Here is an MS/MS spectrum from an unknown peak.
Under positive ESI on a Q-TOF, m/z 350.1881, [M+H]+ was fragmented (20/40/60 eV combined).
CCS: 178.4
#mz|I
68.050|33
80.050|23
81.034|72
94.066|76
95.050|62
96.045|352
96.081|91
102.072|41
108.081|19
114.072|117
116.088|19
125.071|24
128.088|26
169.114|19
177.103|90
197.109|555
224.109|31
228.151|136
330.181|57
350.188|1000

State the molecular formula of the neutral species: C18H24FN3O3
What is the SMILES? Cc1cc(CN2CC(F)CC2CN(C)C(=O)CCc2ccoc2)on1
